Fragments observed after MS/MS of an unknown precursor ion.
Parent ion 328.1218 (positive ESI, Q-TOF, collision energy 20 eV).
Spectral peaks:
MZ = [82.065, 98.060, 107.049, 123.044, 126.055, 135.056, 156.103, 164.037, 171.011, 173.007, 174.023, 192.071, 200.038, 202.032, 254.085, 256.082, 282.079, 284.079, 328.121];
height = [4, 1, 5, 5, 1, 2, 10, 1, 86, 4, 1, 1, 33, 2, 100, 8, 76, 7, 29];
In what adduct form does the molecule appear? [M+H]+. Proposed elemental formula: C15H21NO5S. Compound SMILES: CCOC(=O)C1CCN(S(=O)(=O)c2ccc(OC)cc2)CC1.
